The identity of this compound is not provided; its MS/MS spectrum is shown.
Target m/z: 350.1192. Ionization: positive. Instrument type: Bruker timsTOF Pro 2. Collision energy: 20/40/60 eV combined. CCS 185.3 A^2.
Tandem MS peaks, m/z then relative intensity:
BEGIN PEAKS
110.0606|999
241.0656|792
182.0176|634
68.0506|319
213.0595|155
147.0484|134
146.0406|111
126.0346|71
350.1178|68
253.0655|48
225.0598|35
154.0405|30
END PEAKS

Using [M+H]+, the arithmetic 350.1192 - 1.0073 gives 349.1119 Da for M.
Tolerance 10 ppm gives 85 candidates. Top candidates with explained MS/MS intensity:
C14H16FN7OS -0.5 ppm, 99%
C12H18F2N5O3P +1.1 ppm, 99%
C21H16FNO3 +1.4 ppm, 99%
C16H17ClFN5O +3.9 ppm, 100%
C15H17FN5O2P +4.4 ppm, 100%
The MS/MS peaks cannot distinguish C16H17ClFN5O from C15H17FN5O2P. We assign C16H17ClFN5O (+3.9 ppm error, RDBE 10).
Top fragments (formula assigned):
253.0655 C11H11ClFN4+, loss of C5H7NO
241.0656 C10H11ClFN4+, loss of C6H7NO
110.0606 C6H8NO+, loss of C10H10ClFN4
68.0506 C4H6N+, loss of C12H12ClFN4O
Fragment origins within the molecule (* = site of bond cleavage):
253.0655 *CN(C)Cc1cn(-c2ccc(F)c(Cl)c2)nn1
241.0656 *N(C)Cc1cn(-c2ccc(F)c(Cl)c2)nn1
110.0606 *Cc1c(C)noc1C
Name: {[1-(3-chloro-4-fluorophenyl)-1H-1,2,3-triazol-4-yl]methyl}[(3,5-dimethyl-1,2-oxazol-4-yl)methyl]methylamine; Formula: C16H17ClFN5O; SMILES: Cc1noc(C)c1CN(C)Cc1cn(-c2ccc(F)c(Cl)c2)nn1
